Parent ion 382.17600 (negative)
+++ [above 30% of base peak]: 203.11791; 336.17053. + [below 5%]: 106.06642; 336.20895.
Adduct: [M+HCOO]-
Candidate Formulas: C13H28FN5S2 (+2.3 ppm), C10H21F2N9O2 (-2.5 ppm), C18H22F3N3 (+3.6 ppm), C20H23N3O2 (-3.6 ppm); 17 CHNOPSFCl formulas within 5 ppm
Formula: C20H23N3O2
Precursor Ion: C21H24N3O4-
Fragments: 336.17053 C20H22N3O2-
Rdbe: 11
Groups: amide, urea, benzene ring
Smiles: CCC(=O)N1CCCc2ccc(NC(=O)Nc3cccc(C)c3)cc21
Instrument: Orbitrap ID-X
Collision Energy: NCE 15
